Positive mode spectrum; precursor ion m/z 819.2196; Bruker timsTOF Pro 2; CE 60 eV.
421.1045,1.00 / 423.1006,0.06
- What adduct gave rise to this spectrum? [2M+Na]+
- Give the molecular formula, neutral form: C20H19ClN4O3
- How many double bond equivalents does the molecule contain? 13
